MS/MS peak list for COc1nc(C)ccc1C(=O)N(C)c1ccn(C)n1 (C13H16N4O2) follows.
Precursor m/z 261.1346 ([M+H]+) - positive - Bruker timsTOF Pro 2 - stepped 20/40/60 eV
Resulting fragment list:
92.050=19 [C6H6N+];94.066=4 [C6H8N+];110.072=13 [C5H8N3+];120.045=8 [C7H6NO+];136.040=5 [C7H6NO2+];138.066=9 [C6H8N3O+];150.056=100 [C8H8NO2+];261.135=23 [C13H17N4O2+]
Collision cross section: 155.7
